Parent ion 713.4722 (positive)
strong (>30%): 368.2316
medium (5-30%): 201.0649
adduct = [2M+Na]+
neutral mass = 345.2416
formula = C20H31N3O2
fragments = 368.2316 C20H31N3NaO2+; 201.0649 C11H9N2O2+
smiles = Cc1nc(C)c(CCC(=O)N2CCCC2CC2CCCCC2)c(=O)[nH]1
name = 5-{3-[2-(cyclohexylmethyl)pyrrolidin-1-yl]-3-oxopropyl}-2,6-dimethyl-3,4-dihydropyrimidin-4-one
instrument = Bruker timsTOF Pro 2
collision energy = 60 eV
ccs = 280.2
